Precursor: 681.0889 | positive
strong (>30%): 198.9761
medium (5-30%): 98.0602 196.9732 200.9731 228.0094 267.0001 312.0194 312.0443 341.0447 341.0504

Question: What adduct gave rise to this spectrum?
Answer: [2M+H]+
Question: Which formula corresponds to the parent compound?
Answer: C14H17BrN2O3
Question: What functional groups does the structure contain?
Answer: amide, lactam, methoxy, benzene ring, aryl bromide
Question: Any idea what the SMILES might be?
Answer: COc1cc(Br)cc(CNC(=O)C2CCC(=O)NC2)c1
Question: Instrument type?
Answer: Bruker timsTOF Pro 2
Question: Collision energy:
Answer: 60 eV
Question: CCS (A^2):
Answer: 227.4
